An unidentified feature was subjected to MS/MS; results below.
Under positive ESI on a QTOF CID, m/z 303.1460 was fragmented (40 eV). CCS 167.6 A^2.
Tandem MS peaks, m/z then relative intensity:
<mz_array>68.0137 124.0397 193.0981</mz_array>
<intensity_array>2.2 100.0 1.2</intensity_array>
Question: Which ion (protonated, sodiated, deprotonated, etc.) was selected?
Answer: [M+H]+
Question: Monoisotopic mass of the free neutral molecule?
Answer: 302.1379
Question: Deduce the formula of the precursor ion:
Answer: C15H19N4O3+
Question: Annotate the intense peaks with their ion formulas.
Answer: 124.0397 C6H6NO2+
Question: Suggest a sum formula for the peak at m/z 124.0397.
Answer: C6H6NO2+
Question: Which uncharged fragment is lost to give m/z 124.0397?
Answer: C9H13N3O
Question: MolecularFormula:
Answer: C15H18N4O3
Question: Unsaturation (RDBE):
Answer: 9
Question: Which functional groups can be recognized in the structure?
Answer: amide; pyrrolidine
Question: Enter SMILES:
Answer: CCc1ocnc1C(=O)N1CCCC1c1noc(C2CC2)n1
